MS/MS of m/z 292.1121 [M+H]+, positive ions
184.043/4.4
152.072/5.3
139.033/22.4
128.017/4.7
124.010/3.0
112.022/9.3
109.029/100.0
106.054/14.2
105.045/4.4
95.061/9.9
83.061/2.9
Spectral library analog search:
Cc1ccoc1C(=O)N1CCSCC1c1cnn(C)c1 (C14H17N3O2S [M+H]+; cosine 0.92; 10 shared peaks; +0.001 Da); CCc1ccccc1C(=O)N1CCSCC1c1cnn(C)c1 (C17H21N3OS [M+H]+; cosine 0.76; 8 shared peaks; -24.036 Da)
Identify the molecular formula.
C14H17N3O2S
Label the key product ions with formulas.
139.033 C6H7N2S+, 112.022 C5H6NS+, 109.029 C6H5O2+, 106.054 C6H6N2+, 95.061 C5H7N2+
What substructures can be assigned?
amide; thioether; furan; pyrazole
Which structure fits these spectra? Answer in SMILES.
Cc1ccc(C(=O)N2CCSCC2c2cnn(C)c2)o1
Which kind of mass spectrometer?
Bruker timsTOF Pro 2
Energy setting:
40 eV
CCS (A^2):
171.4
